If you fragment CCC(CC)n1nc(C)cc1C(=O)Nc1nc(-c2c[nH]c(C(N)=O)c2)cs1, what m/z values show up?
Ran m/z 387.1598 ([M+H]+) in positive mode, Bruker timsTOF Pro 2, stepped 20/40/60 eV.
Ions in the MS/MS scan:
[109.0402[100.0] = C5H5N2O+,147.0018[2.1] = C7H3N2S+,150.0013[2.1],164.0284[8.2] = C7H6N3S+,179.1186[2.1] = C10H15N2O+,192.0234[42.8] = C8H6N3OS+,194.0201[2.8],282.0452[7.1] = C13H8N5OS+,300.0559[70.6] = C13H10N5O2S+,302.0536[5.1],317.0824[36.8] = C13H13N6O2S+,319.0805[2.8],370.1341[14.9] = C18H20N5O2S+,387.1609[30.2] = C18H23N6O2S+]
Collision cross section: 203.6
